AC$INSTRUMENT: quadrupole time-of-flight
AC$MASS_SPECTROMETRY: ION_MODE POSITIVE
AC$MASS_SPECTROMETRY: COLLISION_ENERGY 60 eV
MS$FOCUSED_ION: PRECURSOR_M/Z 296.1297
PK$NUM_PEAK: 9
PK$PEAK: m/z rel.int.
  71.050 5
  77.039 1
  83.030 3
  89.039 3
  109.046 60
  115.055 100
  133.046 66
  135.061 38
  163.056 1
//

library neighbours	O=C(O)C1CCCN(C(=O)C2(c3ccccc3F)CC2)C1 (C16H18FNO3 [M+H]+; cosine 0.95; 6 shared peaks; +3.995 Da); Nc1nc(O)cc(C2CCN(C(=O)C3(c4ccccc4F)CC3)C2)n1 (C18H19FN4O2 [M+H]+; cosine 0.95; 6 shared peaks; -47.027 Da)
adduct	[M+H]+
candidate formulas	C15H18FNO4 (+1.5 ppm), C12H23Cl2N3O (+2.1 ppm), C18H17NO3 (+5.4 ppm); 28 CHNOPSFCl formulas within 10 ppm
formula	C15H18FNO4
fragments	135.061 C9H8F+; 133.046 C9H6F+; 109.046 C7H6F+
groups	carboxylic acid, amide, benzene ring, aryl fluoride
name	2-[(3-fluorophenyl)methyl]-3-[(oxolan-2-yl)formamido]propanoic acid
smiles	O=C(O)C(CNC(=O)C1CCCO1)Cc1cccc(F)c1
